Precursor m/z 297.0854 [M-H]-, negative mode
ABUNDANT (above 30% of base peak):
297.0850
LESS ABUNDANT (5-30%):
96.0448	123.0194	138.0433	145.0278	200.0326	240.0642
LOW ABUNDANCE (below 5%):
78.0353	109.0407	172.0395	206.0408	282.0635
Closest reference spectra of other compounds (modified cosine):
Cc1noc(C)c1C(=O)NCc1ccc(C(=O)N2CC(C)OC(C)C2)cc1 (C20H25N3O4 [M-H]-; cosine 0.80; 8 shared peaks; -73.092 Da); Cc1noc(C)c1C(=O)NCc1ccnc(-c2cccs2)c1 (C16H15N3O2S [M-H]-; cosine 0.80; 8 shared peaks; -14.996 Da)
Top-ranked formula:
C14H13F3N2O2
functional_groups:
amide, benzene ring, trifluoromethyl
Elucidated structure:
N(Cc1ccc(C(F)(F)F)cc1)C(=O)c1c(C)noc1C
Which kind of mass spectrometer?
Bruker timsTOF Pro 2
CE:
20/40/60 eV combined
Collision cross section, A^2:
176.4
